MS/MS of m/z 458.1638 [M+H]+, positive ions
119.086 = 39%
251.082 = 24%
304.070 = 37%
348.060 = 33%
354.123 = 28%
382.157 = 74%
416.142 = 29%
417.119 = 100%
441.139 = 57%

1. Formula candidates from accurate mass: C15H26F6N3O4P (0.0 ppm), C25H23N5O2S (-1.6 ppm), C27H24ClN3O2 (+1.8 ppm), C14H28N5O10P (-1.9 ppm), C23H17F2N9 (-2.1 ppm); 117 CHNOPSFCl formulas within 5 ppm
2. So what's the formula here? C25H23N5O2S
3. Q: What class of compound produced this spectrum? Organoheterocyclic compounds > Indoles and derivatives > N-alkylindoles
4. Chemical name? bisindolylmaleimide IX
5. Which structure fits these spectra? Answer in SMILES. Cn1cc(C2=C(c3cn(CCCSC(=N)N)c4ccccc34)C(=O)NC2=O)c2ccccc21
6. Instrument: Orbitrap ID-X
7. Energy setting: NCE 30
